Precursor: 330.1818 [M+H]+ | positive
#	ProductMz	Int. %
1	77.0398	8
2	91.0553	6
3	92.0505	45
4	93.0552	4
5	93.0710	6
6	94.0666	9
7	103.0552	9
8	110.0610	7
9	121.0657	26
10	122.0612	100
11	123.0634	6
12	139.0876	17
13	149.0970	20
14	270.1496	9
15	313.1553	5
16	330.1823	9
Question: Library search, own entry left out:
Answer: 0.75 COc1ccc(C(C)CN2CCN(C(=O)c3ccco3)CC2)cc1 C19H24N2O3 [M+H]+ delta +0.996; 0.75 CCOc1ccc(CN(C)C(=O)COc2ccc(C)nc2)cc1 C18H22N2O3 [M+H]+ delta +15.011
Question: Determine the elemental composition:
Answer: C18H23N3O3
Question: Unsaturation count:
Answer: 9
Question: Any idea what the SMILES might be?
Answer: CCOc1cccc(C(C)NC(=O)NCc2cccnc2OC)c1
Question: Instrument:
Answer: Bruker timsTOF Pro 2
Question: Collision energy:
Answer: 20/40/60 eV combined
Question: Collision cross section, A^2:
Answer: 177.2
